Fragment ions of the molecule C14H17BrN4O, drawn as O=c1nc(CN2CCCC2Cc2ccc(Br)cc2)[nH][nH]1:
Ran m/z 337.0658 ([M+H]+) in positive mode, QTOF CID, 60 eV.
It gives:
mz=89.039 int=6 [C7H5+]
mz=90.047 int=15 [C7H6+]
mz=98.036 int=39 [C3H4N3O+]
mz=115.055 int=9 [C9H7+]
mz=116.063 int=19 [C9H8+]
mz=128.063 int=14 [C10H8+]
mz=129.071 int=26 [C10H9+]
mz=168.966 int=100 [C7H6Br+]
